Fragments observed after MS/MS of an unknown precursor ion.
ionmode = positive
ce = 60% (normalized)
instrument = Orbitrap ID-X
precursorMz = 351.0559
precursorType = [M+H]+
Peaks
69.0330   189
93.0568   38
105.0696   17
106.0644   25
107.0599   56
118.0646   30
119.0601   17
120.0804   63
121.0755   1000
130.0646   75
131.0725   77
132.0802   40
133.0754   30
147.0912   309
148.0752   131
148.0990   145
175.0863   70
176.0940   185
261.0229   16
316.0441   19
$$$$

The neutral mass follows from [M+H]+ as 351.0559 - 1.0073 = 350.0486 Da.
With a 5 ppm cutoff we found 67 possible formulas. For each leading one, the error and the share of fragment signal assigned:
C14H11FN4O4S +0.3 ppm, 99%
C11H16Cl2N6OS +0.8 ppm, 99%
C16H15ClN2O3S -1.6 ppm, 99%
No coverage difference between C16H15ClN2O3S and C14H11FN4O4S was observed; formula = C16H15ClN2O3S (-1.6 ppm, RDBE 10).
Can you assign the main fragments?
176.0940 C10H12N2O+, loss of C6H4ClO2S
148.0990 C9H12N2+, loss of C7H4ClO3S
147.0912 C9H11N2+, loss of C7H5ClO3S
121.0755 C7H9N2+, loss of C9H7ClO3S
69.0330 C4H5O+, loss of C12H11ClN2O2S
Cleaved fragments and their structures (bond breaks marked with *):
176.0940 *Nc1cccc(N2CCCC2=O)c1
69.0330 *CCCC(*)=O
Answer: C16H15ClN2O3S, O=C1CCCN1c1cccc(NS(=O)(=O)c2cccc(Cl)c2)c1
